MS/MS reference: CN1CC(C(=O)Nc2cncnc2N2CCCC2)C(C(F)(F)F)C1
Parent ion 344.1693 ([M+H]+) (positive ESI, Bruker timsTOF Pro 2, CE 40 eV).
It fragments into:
**minor [up to 5%]** 313.127 [C14H16F3N4O+]	137.022 [C5H4F3O+]	136.075	150.103 [C8H12N3+]	163.099	283.116 [C13H14F3N4+]	253.126 [C12H15F2N4+]
**intermediate [5 to 30%]** 287.113 [C12H14F3N4O+]	165.114	344.170 [C15H21F3N5O+]	180.064 [C7H9F3NO+]	177.114	230.055 [C9H7F3N3O+]
**dominant [over 30%]** 301.128 [C13H16F3N4O+]	152.069 [C6H9F3N+]	191.094 [C9H11N4O+]
Collision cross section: 175.4
